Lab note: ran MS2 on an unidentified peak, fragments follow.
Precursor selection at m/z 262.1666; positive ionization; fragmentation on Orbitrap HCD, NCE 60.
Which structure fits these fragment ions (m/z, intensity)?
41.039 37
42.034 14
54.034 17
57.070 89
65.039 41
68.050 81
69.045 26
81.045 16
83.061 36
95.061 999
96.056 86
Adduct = [M+H]+
Formula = C13H19N5O
Smiles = Cc1cnn(CC(=O)Nc2cnn(C(C)(C)C)c2)c1
